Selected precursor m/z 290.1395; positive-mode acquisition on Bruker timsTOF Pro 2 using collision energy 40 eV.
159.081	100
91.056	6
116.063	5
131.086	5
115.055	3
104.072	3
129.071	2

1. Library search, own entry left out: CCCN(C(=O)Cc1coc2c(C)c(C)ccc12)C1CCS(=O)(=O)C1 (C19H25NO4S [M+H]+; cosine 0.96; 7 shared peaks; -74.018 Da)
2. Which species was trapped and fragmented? [M+H]+
3. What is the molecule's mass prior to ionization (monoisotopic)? 289.1314
4. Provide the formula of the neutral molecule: C16H19NO4
5. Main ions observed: 159.081 C11H11O+; 131.086 C10H11+; 116.063 C9H8+
6. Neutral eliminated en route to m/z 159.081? C5H9NO3
7. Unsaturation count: 8
8. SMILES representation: C(=O)(Cc1coc2cc(C)c(C)cc12)NC(C)C(=O)OC
